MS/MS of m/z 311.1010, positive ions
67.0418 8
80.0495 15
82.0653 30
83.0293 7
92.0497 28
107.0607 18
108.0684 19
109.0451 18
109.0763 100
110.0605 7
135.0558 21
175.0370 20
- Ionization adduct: [M+H]+
- Formula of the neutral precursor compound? C15H13F3N2O2
- Assign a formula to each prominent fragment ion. 135.0558 C7H7N2O+; 109.0763 C6H9N2+; 92.0497 C6H6N+
- Contained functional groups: amide, benzene ring, pyridine, trifluoromethyl
- Can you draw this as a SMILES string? Cc1ccncc1NC(=O)Cc1cccc(OC(F)(F)F)c1
- MS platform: Bruker timsTOF Pro 2
- CE: 60 eV
- Collision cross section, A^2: 167.1
